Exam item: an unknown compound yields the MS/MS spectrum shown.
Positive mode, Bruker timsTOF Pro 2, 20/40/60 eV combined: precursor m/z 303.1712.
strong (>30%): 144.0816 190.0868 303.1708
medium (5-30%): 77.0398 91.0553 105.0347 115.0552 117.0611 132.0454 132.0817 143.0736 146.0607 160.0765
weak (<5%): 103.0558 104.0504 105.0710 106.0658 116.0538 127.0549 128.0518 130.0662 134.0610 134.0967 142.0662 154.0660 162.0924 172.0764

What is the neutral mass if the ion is [M+H]+? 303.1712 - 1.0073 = 302.1639 Da.
Considering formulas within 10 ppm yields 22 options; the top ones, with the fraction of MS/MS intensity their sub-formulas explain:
C10H22N8OS +0.6 ppm, 62%
C17H22N2O3 +2.9 ppm, 91%
C15H19FN6 -5.3 ppm, 50%
C11H23N6O2P +6.3 ppm, 57%
C10H19FN8O2 +8.0 ppm, 60%
Since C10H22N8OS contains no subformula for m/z 154.0660, and C17H22N2O3 yields C11H8N+, the latter is preferred.
The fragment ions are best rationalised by C17H22N2O3 (delta +2.9 ppm, RDBE 8).
Fragment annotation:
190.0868 C11H12NO2+, loss of C6H11NO
160.0765 C10H10NO+, loss of C7H13NO2
146.0607 C9H8NO+, loss of C8H15NO2
144.0816 C10H10N+, loss of C7H13NO3
132.0817 C9H10N+, loss of C8H13NO3
115.0552 C9H7+, loss of C8H16N2O3
105.0347 C7H5O+, loss of C10H18N2O2; benzoyl
Pretty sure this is O=C(c1ccccc1N1CCOCC1)N1CC(O)C2(CC2)C1 - formula checks out as C17H22N2O3.
